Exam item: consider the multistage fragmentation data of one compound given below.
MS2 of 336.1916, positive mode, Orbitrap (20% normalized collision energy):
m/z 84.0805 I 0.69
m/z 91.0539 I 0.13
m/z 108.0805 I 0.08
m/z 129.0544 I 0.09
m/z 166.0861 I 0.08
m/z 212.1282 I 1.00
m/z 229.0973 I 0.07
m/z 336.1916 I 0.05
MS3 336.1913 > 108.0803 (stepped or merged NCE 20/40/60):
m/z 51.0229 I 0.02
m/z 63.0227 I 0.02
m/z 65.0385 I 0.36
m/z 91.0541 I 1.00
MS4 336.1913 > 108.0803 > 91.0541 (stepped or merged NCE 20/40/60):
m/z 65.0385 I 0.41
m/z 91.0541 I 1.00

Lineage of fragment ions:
C17H26N3O4+ -(C10H16N2O4)-> C7H10N+ -(H3N)-> C7H7+
{"adduct": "[M+H]+", "formula": "C17H25N3O4", "smiles": "CCOC(=O)CCC(=O)N1CCCC(Oc2nc(C)cc(C)n2)C1"}
